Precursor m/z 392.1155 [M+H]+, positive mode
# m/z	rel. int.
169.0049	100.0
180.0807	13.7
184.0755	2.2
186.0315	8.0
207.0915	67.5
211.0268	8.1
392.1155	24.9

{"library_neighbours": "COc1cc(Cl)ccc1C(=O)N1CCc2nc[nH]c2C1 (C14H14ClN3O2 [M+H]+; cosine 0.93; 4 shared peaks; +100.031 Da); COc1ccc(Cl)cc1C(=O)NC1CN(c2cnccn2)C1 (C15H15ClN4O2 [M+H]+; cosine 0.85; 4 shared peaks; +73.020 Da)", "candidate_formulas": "C11H24F2N5O2PS2 (+1.3 ppm), C22H18ClN3O2 (-1.4 ppm), C16H18F4N3O2P (+2.4 ppm), C11H23ClFN5O5S (-2.6 ppm); 72 CHNOPSFCl formulas within 5 ppm", "formula": "C22H18ClN3O2", "fragments": "211.0268 C9H8ClN2O2+, 207.0915 C14H11N2+, 186.0315 C8H9ClNO2+, 180.0807 C13H10N+, 169.0049 C8H6ClO2+", "rdbe": "15", "smiles": "COc1ccc(Cl)cc1C(=O)NN=Cc1ccc2c(c1)c1ccccc1n2C", "name": "5-chloro-2-methoxy-N'-[(9-methyl-9H-carbazol-3-yl)methylene]benzohydrazide", "instrument": "Orbitrap ID-X", "collision_energy": "30% (normalized)"}
